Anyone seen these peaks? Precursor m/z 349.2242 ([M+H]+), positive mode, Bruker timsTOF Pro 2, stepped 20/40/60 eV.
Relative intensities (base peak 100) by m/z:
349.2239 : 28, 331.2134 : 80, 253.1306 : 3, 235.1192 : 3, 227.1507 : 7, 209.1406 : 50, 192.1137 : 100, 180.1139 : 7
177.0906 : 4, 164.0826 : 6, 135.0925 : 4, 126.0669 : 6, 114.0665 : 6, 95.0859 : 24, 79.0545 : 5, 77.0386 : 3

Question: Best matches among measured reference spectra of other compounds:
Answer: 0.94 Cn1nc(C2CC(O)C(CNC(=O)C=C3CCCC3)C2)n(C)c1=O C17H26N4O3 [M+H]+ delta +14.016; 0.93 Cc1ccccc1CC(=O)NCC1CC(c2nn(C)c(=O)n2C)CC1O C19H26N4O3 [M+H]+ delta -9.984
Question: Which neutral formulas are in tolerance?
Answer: C18H28N4O3 (+2.2 ppm), C16H33N2O4P (-2.5 ppm), C11H25FN10O2 (+6.7 ppm), C16H27F3N4O (+9.3 ppm), C14H24N10O (+10.0 ppm); 22 CHNOPSFCl formulas within 10 ppm
Question: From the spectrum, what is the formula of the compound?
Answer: C18H28N4O3
Question: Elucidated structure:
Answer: Cn1nc(C2CC(O)C(CNC(=O)CC3=CCCCC3)C2)n(C)c1=O
